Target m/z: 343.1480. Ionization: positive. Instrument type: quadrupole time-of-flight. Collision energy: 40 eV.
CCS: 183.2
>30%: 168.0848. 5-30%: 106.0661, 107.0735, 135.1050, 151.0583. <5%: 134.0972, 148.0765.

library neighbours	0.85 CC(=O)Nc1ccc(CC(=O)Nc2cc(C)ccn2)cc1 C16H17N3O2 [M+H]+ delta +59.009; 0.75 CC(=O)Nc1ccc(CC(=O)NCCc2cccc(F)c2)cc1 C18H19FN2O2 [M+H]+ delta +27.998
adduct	[M+H]+
neutral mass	342.1402
candidate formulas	C19H22N2O2S (+1.5 ppm), C9H20F2N8O2S (+2.7 ppm), C9H23FN8OS2 (-3.8 ppm); 67 CHNOPSFCl formulas within 10 ppm
formula	C19H22N2O2S
precursor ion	C19H23N2O2S+
smiles	CC(=O)Nc1ccc(CC(=O)Nc2sc3c(c2C)CCCC3)cc1
name	2-(4-acetamidophenyl)-N-(3-methyl-4,5,6,7-tetrahydro-1-benzothiophen-2-yl)acetamide
